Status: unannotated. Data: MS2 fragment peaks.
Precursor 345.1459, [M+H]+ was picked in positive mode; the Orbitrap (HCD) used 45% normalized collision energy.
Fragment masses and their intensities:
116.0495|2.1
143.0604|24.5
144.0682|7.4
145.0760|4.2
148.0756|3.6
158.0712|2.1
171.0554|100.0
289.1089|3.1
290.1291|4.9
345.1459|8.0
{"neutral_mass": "344.1386", "precursor_ion": "C19H17N6O+", "formula": "C19H16N6O", "smiles": "Cc1nc(-c2cccc(NC(=O)c3ccc(-n4ccnc4)cc3)c2)n[nH]1"}
